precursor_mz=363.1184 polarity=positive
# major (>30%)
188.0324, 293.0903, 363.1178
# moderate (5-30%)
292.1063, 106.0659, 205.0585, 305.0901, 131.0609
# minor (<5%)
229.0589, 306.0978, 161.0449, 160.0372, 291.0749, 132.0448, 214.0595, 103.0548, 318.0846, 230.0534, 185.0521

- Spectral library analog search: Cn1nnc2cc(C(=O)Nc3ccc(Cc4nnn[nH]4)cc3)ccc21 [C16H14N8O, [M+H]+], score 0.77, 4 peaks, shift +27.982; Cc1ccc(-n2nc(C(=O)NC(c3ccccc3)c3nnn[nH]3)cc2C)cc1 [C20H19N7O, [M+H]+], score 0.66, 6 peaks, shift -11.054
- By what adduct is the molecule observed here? [M+H]+
- Determine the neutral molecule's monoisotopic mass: 362.1103
- Empirical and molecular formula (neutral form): C16H13F3N6O
- Annotate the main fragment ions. 293.0903 C15H12F3N2O+, 205.0585 C8H8F3N2O+, 188.0324 C8H5F3NO+, 160.0372 C7H5F3N+
- Structure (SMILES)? Cc1nc(C(F)(F)F)ccc1C(=O)NC(c1ccccc1)c1nnn[nH]1
- MS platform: Bruker timsTOF Pro 2
- Which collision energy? 20 eV
- CCS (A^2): 186.8
